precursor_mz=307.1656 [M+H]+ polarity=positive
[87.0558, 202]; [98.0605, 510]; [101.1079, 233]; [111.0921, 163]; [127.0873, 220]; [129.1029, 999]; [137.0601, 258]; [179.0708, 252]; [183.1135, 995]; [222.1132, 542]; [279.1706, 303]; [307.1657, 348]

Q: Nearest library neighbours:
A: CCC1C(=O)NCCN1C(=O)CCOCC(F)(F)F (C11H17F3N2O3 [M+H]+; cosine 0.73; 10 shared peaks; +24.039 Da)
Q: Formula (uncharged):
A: C16H22N2O4
Q: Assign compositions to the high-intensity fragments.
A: 222.1132 C12H16NO3+, 183.1135 C9H15N2O2+, 129.1029 C6H13N2O+
Q: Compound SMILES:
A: CCC1C(=O)NCCN1C(=O)CCOc1ccc(OC)cc1
Q: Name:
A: 3-ethyl-4-[3-(4-methoxyphenoxy)propanoyl]piperazin-2-one
Q: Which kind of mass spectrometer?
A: Bruker timsTOF Pro 2
Q: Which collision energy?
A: stepped 20/40/60 eV
Q: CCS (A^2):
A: 178.1
